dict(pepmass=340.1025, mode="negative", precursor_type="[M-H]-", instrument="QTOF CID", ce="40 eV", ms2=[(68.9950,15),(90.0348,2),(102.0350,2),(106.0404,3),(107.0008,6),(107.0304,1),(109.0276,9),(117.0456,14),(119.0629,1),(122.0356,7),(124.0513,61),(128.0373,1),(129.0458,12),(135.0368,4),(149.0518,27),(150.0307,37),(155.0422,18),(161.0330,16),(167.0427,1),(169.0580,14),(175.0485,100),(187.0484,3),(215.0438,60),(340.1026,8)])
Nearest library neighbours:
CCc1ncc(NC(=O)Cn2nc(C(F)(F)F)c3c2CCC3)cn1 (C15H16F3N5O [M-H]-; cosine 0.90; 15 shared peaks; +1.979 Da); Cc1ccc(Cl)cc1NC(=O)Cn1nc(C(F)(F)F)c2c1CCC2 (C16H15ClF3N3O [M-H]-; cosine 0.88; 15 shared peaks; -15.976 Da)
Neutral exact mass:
341.1100
Formulas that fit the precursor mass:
C16H20FNO4S (+0.2 ppm), C14H14F3N5O2 (-0.5 ppm), C14H22F3NOS2 (+0.8 ppm), C9H15ClF3N9 (+2.0 ppm), C13H21F2NO5S (-3.1 ppm); 65 CHNOPSFCl formulas within 10 ppm
Q: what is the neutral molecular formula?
C14H14F3N5O2
Interpreted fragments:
215.0438 C9H6F3N2O-, 175.0485 C7H6F3N2-, 161.0330 C6H4F3N2-, 155.0422 C7H5F2N2-, 150.0307 C6H4N3O2-, 149.0518 C8H6FN2-, 124.0513 C5H6N3O-, 68.9950 CF3-
2D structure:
Cn1nc(NC(=O)Cn2nc(C(F)(F)F)c3c2CCC3)ccc1=O
